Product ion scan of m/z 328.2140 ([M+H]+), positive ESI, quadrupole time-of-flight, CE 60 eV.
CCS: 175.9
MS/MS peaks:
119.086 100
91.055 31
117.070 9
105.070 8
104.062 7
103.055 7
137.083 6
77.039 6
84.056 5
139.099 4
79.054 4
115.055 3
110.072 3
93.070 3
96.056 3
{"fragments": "119.086 C9H11+; 117.070 C9H9+; 105.070 C8H9+; 104.062 C8H8+; 91.055 C7H7+", "diagnostic_ions": "91.055 = benzyl/tropylium, 77.039 = phenyl", "formula": "C18H25N5O", "smiles": "c1c(C)cc(CC(C)NC(=O)N2CCn3nc(C)nc3C2)cc1C"}
